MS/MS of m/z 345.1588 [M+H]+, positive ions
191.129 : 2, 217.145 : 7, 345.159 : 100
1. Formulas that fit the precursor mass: C17H21ClN6 (-0.3 ppm), C17H20F4N2O (+1.0 ppm), C14H30ClO5P (-1.2 ppm), C13H22FN6O2P (-3.1 ppm); 31 CHNOPSFCl formulas within 5 ppm
2. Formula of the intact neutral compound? C17H21ClN6
3. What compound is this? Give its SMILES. Clc1cnccc1N1CCN(c2cc(N3CCCC3)ncn2)CC1
4. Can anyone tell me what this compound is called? 4-[4-(3-CHLOROPYRIDIN-4-YL)PIPERAZIN-1-YL]-6-(PYRROLIDIN-1-YL)PYRIMIDINE
5. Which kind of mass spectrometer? Orbitrap ID-X
6. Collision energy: NCE 20%
